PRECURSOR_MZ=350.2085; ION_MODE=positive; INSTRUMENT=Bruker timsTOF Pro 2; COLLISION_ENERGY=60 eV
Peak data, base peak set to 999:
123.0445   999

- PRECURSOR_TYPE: [M+H]+
- What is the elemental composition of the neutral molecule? C18H27N3O4
- What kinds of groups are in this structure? amide, tertiary amine, piperazine, morpholine, furan
- Structure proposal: Cc1coc(C)c1C(=O)N1CCN(C(C)C(=O)N2CCOCC2)CC1
